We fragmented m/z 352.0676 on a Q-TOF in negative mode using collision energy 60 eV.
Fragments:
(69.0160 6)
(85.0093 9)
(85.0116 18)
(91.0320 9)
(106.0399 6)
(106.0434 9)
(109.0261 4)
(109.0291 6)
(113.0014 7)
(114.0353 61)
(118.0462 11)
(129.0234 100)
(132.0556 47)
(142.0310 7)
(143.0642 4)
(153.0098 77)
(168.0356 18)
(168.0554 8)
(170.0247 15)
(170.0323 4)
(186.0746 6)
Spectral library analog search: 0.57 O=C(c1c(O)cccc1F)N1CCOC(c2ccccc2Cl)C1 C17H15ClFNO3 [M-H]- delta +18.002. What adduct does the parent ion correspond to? [M-H]-. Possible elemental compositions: C13H15ClF3N3O3 (-1.5 ppm), C14H13F2N5O2S (-2.6 ppm), C14H10F3N5O3 (+3.7 ppm); 108 CHNOPSFCl formulas within 10 ppm. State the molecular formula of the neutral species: C13H15ClF3N3O3. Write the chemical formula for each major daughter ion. 142.0310 C6H5FNO2-, 132.0556 C7H6N3-, 118.0462 C5H6F2N-, 109.0261 C4H4F3-. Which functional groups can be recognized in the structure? carboxylic acid; amide; pyrrolidine; pyrazole; trifluoromethyl; aryl chloride. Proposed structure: Cc1nn(CC(=O)N2CC(C(=O)O)C(C(F)(F)F)C2)c(C)c1Cl.
